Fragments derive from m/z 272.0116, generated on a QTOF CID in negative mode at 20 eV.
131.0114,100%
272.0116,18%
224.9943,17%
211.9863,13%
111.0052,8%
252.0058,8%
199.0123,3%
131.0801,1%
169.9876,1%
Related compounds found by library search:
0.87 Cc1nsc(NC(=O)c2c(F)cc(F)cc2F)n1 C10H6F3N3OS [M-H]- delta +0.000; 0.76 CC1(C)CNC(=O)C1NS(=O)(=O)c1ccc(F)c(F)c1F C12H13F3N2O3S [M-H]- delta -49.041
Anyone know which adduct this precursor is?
[M-H]-
Which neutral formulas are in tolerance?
C10H6F3N3OS (+1.9 ppm), C7H7F4N3O2S (-2.3 ppm), C9H5F2N3O5 (-3.1 ppm), C7H10F2NO6P (-9.2 ppm), C8H10ClF2NO5 (-9.8 ppm); 41 CHNOPSFCl formulas within 10 ppm
Determine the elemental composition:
C10H6F3N3OS
For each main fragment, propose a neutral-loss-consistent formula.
224.9943 C9H3F2N2OS-, 131.0114 C6H2F3-, 111.0052 C6HF2-
What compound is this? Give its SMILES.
Cc1nsc(NC(=O)c2c(F)ccc(F)c2F)n1
